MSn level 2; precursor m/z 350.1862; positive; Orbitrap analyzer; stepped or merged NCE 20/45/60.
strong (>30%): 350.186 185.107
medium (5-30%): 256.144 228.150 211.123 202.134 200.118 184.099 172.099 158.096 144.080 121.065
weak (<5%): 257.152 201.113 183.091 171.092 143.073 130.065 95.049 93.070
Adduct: [M+H]+
Deduce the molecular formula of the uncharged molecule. C21H23N3O2
Annotation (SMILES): CC(Oc1ccccc1)C(=O)NCCc1ccc(-c2cnn(C)c2)cc1
